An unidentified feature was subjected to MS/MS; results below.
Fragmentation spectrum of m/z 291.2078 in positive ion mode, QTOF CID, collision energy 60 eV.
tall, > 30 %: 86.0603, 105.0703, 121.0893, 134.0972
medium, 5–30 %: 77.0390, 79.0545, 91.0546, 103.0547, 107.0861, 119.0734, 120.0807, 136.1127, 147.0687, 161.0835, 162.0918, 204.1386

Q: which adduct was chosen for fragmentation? [M+H]+
Exact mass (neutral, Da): 290.1994
Neutral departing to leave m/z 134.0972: C8H15NO2
Informative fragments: 77.0390 = phenyl
Elemental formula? C17H26N2O2
Compute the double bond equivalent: 6
Write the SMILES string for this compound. Cc1cc(C)cc(N(C)C(=O)CCCC(=O)NC(C)C)c1
Name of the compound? N'-(3,5-dimethylphenyl)-N'-methyl-N-(propan-2-yl)pentanediamide
